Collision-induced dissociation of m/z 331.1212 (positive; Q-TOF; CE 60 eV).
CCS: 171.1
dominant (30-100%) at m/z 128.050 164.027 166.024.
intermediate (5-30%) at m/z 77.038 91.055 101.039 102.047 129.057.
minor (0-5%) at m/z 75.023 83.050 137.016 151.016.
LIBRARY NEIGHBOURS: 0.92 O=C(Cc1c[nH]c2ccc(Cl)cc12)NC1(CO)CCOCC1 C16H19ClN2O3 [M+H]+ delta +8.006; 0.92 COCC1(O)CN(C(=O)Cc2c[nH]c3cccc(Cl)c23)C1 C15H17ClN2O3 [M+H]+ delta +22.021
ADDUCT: [M+H]+
CANDIDATE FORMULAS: C18H19ClN2O2 (+1.3 ppm), C17H19N2O3P (+1.8 ppm), C9H23N4O5PS (+3.8 ppm), C14H12F2N8 (-4.2 ppm), C11H13F3N8O (-7.6 ppm); 66 CHNOPSFCl formulas within 10 ppm
FORMULA: C18H19ClN2O2
PRECURSOR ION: C18H20ClN2O2+
FRAGMENTS: 164.027 C9H7ClN+, 129.057 C9H7N+, 128.050 C9H6N+, 102.047 C8H6+, 101.039 C8H5+, 91.055 C7H7+, 77.038 C6H5+
SMILES: C#CC(NC(=O)Cc1c[nH]c2cccc(Cl)c12)C1CCOCC1
NAME: 2-(4-chloro-1H-indol-3-yl)-N-[1-(oxan-4-yl)prop-2-yn-1-yl]acetamide
